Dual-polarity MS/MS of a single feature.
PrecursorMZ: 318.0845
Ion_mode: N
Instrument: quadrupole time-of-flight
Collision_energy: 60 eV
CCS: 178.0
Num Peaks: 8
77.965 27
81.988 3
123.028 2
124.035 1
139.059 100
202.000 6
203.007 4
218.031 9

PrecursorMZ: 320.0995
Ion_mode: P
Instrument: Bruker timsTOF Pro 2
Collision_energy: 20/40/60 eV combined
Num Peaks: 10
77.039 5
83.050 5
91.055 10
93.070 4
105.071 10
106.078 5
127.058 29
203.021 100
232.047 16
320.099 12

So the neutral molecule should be 319.0918 from 318.0845 as [M-H]-, 319.0922 from 320.0995 as [M+H]+.
FORMULA	C13H21NO4S2
FRAGMENTS	from the [M+H]+ precursor, 232.047 C9H14NO2S2+; 203.021 C8H11O2S2+; 127.058 C7H11S+; 83.050 C5H7O+
SMILES	CC(C)(C)c1ccc(S(=O)(=O)NCC2(CO)COC2)s1
